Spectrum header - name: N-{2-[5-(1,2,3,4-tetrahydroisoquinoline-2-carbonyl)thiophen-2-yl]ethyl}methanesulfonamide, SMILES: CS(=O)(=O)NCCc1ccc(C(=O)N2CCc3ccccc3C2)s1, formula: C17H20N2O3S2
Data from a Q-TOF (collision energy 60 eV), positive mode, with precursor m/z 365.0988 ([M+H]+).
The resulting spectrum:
> x=77.039 I=0.027 id=C6H5+
> x=91.055 I=0.062 id=C7H7+
> x=96.003 I=0.105 id=C5H4S+
> x=97.011 I=0.063 id=C5H5S+
> x=105.071 I=0.034 id=C8H9+
> x=108.012 I=0.056 id=C2H6NO2S+
> x=109.012 I=0.142 id=C6H5S+
> x=111.027 I=0.105 id=C6H7S+
> x=115.055 I=0.258 id=C9H7+
> x=116.050 I=0.076 id=C8H6N+
> x=117.056 I=0.040
> x=117.070 I=0.084 id=C9H9+
> x=123.999 I=0.071 id=C6H4OS+
> x=125.006 I=0.319 id=C6H5OS+
> x=132.081 I=0.073 id=C9H10N+
> x=137.006 I=1.000 id=C7H5OS+
> x=140.050 I=0.091 id=C10H6N+
> x=142.066 I=0.565 id=C10H8N+
> x=160.076 I=0.067 id=C10H10NO+
